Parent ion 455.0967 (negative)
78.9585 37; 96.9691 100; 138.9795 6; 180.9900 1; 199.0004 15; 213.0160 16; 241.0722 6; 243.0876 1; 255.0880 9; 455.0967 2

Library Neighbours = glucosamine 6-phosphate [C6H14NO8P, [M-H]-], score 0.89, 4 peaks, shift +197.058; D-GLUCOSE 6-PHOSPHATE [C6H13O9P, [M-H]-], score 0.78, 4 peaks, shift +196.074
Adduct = [M-H]-
Neutral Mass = 456.1046
Formula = C17H21N4O9P
Fragments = 138.9795 C2H4O5P-, 96.9691 H2O4P-, 78.9585 O3P-
Np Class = Alkaloids; Pseudoalkaloids; pteridine alkaloids
Smiles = Cc1cc2nc3c(=O)[nH]c(=O)nc-3n(CC(O)C(O)C(O)COP(=O)(O)O)c2cc1C
Name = flavin mononucleotide
Reported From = Homo sapiens
Instrument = Orbitrap ID-X
Collision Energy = NCE 30%
